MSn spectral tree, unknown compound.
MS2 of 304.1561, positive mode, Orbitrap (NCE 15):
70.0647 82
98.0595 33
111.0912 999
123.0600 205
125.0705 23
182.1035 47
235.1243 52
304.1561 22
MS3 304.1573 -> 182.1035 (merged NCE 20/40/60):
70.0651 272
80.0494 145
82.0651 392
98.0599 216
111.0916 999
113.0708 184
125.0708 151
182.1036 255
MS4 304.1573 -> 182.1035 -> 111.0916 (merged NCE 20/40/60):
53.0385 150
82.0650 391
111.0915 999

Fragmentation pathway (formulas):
C15H19FN5O+ -(C8H7F)-> C7H12N5O+ -(CHN3O)-> C6H11N2+
Question: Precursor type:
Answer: [M+H]+
Question: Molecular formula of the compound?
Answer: C15H18FN5O
Question: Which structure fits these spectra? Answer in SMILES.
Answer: CC(NC(=O)C1CCNc2c1nnn2C)c1ccc(F)cc1
